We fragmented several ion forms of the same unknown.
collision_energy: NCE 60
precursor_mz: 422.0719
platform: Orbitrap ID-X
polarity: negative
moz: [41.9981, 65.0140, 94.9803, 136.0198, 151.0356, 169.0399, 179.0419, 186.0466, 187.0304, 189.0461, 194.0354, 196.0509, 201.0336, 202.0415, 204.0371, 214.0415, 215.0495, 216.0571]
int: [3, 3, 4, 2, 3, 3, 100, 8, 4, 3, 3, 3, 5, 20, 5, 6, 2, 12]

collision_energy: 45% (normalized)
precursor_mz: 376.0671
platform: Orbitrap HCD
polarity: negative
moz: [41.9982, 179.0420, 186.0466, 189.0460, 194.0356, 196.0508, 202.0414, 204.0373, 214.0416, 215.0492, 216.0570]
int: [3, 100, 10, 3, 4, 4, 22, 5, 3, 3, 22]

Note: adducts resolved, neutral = 377.0737 from 422.0719 as [M+HCOO]-, 377.0744 from 376.0671 as [M-H]-.
1. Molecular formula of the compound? C18H14ClF2N3O2
2. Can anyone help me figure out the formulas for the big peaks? from the [M+HCOO]- precursor, 196.0509 C11H6N3O-, 194.0354 C11H4N3O-, 186.0466 C10H5FN3-, 179.0419 C9H5F2N2-, 65.0140 C3HN2-
3. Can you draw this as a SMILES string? O=C(NCC(O)c1cccc(Cl)c1)c1cn[nH]c1-c1c(F)cccc1F
